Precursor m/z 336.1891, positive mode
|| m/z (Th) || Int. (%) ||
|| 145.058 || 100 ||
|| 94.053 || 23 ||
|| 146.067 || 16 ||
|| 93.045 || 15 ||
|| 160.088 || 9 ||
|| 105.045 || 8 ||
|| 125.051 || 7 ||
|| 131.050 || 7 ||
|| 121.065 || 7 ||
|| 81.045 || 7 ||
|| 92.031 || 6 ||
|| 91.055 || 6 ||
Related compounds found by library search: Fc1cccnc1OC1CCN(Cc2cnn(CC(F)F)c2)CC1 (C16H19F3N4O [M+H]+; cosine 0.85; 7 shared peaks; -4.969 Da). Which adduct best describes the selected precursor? [M+H]+. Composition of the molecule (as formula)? C18H23F2N3O. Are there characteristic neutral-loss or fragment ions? 91.055 = benzyl/tropylium. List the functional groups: methoxy; secondary amine; benzene ring; pyrazole. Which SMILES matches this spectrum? COc1ccc2c(c1)CCCC2CNCc1cnn(CC(F)F)c1. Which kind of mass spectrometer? Bruker timsTOF Pro 2. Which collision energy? 60 eV. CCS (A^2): 179.5.
